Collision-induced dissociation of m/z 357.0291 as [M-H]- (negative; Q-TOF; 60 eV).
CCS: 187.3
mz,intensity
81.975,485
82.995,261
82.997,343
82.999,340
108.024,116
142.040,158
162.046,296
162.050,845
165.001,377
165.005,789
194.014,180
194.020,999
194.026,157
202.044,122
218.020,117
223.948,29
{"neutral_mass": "358.0358", "precursor_ion": "C16H10FN4OS2-", "fragments": "194.020 C8H5FN3S-, 165.001 C6H3N3OS-, 162.046 C8H5FN3-, 82.995 C4H3S-, 81.975 C3NS-", "formula": "C16H11FN4OS2", "rdbe": "13", "groups": "thioether, benzene ring, thiophene, aryl fluoride", "smiles": "Fc1ccccc1-c1nnc(SCc2coc(-c3cccs3)n2)[nH]1"}
